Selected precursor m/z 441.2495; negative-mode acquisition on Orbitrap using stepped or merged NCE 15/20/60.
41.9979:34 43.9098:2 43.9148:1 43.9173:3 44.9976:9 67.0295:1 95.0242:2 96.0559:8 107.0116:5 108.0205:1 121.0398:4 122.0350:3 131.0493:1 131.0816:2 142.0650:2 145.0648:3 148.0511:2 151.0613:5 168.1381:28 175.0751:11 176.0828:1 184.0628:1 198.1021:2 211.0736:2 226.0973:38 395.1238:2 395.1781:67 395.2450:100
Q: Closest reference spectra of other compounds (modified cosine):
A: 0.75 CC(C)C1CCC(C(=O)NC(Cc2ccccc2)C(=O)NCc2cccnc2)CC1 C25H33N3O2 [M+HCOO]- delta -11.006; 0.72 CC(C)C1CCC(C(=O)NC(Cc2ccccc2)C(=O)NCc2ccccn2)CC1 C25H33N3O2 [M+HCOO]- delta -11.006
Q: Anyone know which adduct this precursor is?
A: [M+HCOO]-
Q: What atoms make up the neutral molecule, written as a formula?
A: C23H32N4O2
Q: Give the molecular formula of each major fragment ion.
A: 226.0973 C13H12N3O-, 96.0559 C4H6N3-, 41.9979 CNO-
Q: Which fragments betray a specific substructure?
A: 41.9979 = cyanate
Q: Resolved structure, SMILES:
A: CC(C)C1CCC(C(=O)NC(Cc2ccccc2)C(=O)Nc2cnn(C)c2)CC1
